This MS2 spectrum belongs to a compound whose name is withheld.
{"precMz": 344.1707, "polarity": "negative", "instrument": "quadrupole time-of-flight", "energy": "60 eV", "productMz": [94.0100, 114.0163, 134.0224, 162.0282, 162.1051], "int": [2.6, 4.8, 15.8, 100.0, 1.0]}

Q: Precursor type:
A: [M-H]-
Q: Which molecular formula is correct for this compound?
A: C15H22F3N5O
Q: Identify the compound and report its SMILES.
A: CC(NC(=O)N1CCC(C2CCCC2)C1)c1nnc(C(F)(F)F)[nH]1
